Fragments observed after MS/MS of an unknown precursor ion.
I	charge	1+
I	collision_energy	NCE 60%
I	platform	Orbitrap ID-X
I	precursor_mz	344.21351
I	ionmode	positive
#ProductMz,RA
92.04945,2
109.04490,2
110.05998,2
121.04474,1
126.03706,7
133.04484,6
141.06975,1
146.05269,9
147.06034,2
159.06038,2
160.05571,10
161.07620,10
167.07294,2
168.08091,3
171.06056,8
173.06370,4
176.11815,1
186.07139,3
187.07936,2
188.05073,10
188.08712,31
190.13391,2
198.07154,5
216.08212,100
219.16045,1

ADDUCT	[M+H]+
FORMULA	C20H26FN3O
NAME	1-[1-ETHYL-4-(4-FLUOROPHENYL)-1H-PYRROLE-2-CARBONYL]-4-PROPYLPIPERAZINE
SMILES	CCCN1CCN(C(=O)c2cc(-c3ccc(F)cc3)cn2CC)CC1
